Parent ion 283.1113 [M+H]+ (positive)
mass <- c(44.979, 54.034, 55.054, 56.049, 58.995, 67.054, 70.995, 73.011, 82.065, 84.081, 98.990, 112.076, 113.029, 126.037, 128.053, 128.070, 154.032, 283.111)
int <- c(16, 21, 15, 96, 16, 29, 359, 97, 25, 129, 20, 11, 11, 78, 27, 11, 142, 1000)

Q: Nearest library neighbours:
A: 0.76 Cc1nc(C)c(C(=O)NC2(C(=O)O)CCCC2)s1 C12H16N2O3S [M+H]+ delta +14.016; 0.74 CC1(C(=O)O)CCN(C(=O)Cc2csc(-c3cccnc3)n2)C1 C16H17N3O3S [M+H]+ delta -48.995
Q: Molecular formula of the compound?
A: C13H18N2O3S
Q: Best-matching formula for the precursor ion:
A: C13H19N2O3S+
Q: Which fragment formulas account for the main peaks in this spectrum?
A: 154.032 C7H8NOS+; 126.037 C6H8NS+; 84.081 C5H10N+; 56.049 C3H6N+
Q: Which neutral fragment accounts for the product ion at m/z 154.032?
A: C6H11NO2
Q: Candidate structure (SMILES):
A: C(=O)(O)C1(C)CCN(C(=O)c2sc(CC)nc2C)C1
Q: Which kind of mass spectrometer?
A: Orbitrap ID-X, MSn scans merged into one pseudo-MS2
Q: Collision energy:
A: merged NCE 15/20/40/60
